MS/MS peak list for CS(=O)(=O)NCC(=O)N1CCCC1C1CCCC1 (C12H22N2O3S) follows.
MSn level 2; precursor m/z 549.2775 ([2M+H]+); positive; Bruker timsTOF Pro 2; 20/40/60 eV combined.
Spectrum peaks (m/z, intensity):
# S (over 30%)
275.142 [C12H23N2O3S+]
# M (5 to 30%)
81.070 [C6H9+] 123.118 [C9H15+] 140.141
# W (up to 5%)
108.008 153.035
Collision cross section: 222.4
